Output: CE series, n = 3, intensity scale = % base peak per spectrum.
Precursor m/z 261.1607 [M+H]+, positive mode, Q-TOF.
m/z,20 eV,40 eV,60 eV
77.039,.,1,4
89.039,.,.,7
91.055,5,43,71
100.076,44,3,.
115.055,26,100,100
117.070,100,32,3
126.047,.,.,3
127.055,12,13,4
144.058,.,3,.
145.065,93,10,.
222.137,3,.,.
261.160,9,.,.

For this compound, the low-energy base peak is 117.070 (C9H9+) and the high-energy base peak is 115.055 (C9H7+).
Q: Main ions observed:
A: 145.065 C10H9O+; 127.055 C10H7+; 117.070 C9H9+; 115.055 C9H7+; 100.076 C5H10NO+; 91.055 C7H7+
Q: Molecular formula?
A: C15H20N2O2
Q: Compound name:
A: 3-methyl-1-{[2-(prop-2-yn-1-yloxy)phenyl]methyl}-3-(propan-2-yl)urea
Q: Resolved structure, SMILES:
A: C#CCOc1ccccc1CNC(=O)N(C)C(C)C
